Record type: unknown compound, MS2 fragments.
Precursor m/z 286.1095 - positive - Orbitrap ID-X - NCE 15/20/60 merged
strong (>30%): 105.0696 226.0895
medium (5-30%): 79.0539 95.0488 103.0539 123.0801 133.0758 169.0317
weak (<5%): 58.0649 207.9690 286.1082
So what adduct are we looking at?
[M+H]+
Candidate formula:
C13H19NO4S
Predicted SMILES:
CCN(CCC(=O)O)S(=O)(=O)c1ccc(C)c(C)c1
